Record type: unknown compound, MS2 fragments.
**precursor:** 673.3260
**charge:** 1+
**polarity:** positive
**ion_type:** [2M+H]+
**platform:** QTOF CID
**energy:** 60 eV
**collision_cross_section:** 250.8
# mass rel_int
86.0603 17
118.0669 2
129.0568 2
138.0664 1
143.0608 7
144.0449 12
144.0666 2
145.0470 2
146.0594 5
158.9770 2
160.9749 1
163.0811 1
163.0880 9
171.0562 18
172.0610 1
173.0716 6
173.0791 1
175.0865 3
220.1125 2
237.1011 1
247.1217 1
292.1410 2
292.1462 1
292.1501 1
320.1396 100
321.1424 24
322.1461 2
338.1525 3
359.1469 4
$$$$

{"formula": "C19H20N4O2", "smiles": "c1(Cc2ccccc2C)nnc(CNc2cc(C(N)=O)ccc2C)o1"}
